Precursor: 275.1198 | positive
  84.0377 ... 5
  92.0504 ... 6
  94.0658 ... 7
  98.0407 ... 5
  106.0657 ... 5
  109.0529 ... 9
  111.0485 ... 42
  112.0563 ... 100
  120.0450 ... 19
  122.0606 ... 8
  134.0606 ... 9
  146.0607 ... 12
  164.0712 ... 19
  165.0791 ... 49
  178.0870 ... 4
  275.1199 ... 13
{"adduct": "[M+H]+", "formula": "C15H15FN2O2", "rdbe": "9", "groups": "alcohol, aniline nitrogen, benzene ring, pyridine, aryl fluoride", "smiles": "OCC1CN(Cc2cncc(F)c2)c2ccccc2O1", "instrument": "Bruker timsTOF Pro 2", "collision_energy": "20/40/60 eV combined", "ccs": "164.2"}
